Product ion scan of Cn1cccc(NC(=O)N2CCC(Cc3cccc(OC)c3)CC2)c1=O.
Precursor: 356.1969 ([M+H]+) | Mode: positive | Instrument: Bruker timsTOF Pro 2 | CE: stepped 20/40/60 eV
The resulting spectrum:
{mz:91.055; ab:3; ion:C7H7+ / mz:95.061; ab:11; ion:C5H7N2+ / mz:121.066; ab:14; ion:C8H9O+ / mz:123.056; ab:11; ion:C6H7N2O+ / mz:147.081; ab:7; ion:C10H11O+ / mz:151.051; ab:100; ion:C7H7N2O2+ / mz:161.097; ab:2; ion:C11H13O+ / mz:189.128; ab:2; ion:C13H17O+ / mz:206.155; ab:98; ion:C13H20NO+ / mz:232.134; ab:3; ion:C14H18NO2+ / mz:356.198; ab:2; ion:C20H26N3O3+}
Ion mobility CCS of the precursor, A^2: 194.3
